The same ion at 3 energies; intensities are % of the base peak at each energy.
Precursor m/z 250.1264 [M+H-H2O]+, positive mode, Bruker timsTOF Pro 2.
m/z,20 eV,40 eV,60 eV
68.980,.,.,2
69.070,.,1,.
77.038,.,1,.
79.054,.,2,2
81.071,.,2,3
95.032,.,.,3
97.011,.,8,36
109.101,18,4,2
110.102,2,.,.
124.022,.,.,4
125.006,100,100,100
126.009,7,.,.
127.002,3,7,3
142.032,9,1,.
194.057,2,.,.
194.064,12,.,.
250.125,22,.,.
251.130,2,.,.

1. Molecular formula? C14H21NO2S
2. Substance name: 5-methyl-N-(2,2,5,5-tetramethyloxolan-3-yl)thiophene-2-carboxamide
3. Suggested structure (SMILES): CC1(C)CC(NC(=O)c2ccc(C)s2)C(C)(C)O1
